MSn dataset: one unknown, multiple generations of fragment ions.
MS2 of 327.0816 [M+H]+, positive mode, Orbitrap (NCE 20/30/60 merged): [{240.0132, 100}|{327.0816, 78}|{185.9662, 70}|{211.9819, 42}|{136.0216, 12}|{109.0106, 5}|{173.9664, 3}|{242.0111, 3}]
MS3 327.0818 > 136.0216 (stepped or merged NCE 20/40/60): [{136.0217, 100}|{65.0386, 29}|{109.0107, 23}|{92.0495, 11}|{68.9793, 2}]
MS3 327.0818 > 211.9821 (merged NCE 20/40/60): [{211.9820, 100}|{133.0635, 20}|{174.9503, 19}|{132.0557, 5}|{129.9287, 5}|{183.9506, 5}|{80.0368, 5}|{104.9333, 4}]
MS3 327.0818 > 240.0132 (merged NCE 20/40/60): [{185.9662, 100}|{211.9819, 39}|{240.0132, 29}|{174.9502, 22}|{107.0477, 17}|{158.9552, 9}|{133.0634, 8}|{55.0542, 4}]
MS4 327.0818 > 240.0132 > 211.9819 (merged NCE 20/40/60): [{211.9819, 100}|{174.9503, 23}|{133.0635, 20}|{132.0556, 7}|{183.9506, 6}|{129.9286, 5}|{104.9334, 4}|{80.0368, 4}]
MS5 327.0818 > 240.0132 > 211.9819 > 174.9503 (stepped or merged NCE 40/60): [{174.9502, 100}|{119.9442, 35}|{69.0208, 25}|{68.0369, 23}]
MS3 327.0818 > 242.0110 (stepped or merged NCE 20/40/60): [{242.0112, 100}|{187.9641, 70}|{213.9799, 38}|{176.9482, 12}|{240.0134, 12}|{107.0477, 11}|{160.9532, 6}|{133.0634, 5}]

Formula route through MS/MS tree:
C13H20BrN4O+ -(C6H13NO)-> C7H7BrN3+
C13H20BrN4O+ -(C4H9NO)-> C9H11BrN3+ -(C2H4)-> C7H7BrN3+
Q: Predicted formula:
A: C13H19BrN4O
Q: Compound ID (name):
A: 1-[1-(5-Bromopyrimidin-2-yl)piperidin-4-yl]pyrrolidin-3-ol
Q: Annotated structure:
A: OC1CCN(C2CCN(c3ncc(Br)cn3)CC2)C1
